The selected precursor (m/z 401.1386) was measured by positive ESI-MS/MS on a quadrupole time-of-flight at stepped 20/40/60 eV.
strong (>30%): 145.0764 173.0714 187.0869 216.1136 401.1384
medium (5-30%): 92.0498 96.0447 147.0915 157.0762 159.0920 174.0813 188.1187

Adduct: [M+H]+
Formula: C20H21ClN4O3
Smiles: COc1ccc(Cl)cc1NC(=O)CN(C)Cc1cc(=O)n2cccc(C)c2n1
